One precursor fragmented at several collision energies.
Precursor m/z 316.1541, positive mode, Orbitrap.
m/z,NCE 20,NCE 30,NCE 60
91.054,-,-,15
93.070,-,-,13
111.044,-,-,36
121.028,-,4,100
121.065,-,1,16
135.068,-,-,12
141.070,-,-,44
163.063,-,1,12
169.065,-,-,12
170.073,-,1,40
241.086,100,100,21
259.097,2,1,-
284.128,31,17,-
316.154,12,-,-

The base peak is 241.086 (C15H13O3+) when the collision energy is low and 121.028 (C7H5O2+) when it is high.
What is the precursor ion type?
[M+H]+
Which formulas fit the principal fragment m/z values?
284.128 C17H18NO3+, 241.086 C15H13O3+, 163.063 C9H9NO2+, 135.068 C8H9NO+, 121.065 C8H9O+, 121.028 C7H5O2+, 93.070 C7H9+, 91.054 C7H7+
What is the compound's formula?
C18H21NO4
Can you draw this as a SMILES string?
COCCNC(=O)c1cccc(OCCOc2ccccc2)c1
What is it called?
N-(2-methoxyethyl)-3-(2-phenoxyethoxy)benzamide
